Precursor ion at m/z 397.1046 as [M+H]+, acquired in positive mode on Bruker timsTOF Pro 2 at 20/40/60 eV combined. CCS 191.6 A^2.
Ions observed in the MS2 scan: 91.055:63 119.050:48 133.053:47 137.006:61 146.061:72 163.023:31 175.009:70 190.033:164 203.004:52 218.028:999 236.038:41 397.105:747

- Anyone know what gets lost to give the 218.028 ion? C10H13NS
- Proposed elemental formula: C21H20N2O2S2
- How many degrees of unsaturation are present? 13
- What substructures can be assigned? amide, methoxy, thioether, benzene ring, thiazole
- In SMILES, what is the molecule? n1c(C(=O)N2CC(C)CSc3ccccc32)csc1-c1ccccc1OC
